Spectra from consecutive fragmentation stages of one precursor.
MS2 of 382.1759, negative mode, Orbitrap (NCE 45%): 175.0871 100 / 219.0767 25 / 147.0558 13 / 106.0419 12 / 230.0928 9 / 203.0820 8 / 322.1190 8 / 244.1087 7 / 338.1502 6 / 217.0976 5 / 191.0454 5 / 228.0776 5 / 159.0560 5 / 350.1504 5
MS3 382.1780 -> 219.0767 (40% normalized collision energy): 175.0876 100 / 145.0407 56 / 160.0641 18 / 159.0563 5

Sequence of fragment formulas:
C21H24N3O4- -(C10H13NO)-> C11H11N2O3-
1. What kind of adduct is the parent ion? [M-H]-
2. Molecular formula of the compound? C21H25N3O4
3. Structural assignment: COc1ccccc1CN(CCO)C(=O)c1ccc2c(c1)NC(=O)C(C)N2C
